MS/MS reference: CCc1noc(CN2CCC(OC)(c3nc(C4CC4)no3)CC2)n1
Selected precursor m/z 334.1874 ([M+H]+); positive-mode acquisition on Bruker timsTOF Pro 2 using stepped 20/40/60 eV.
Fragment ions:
95.060 (5, C5H7N2+), 110.060 (3, C6H8NO+), 126.092 (4, C7H12NO+), 163.087 (6, C9H11N2O+), 204.114 (7, C11H14N3O+), 206.129 (6, C11H16N3O+), 236.140 (100, C12H18N3O2+), 302.161 (2, C15H20N5O2+), 334.187 (3, C16H24N5O3+)
Collision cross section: 186.2
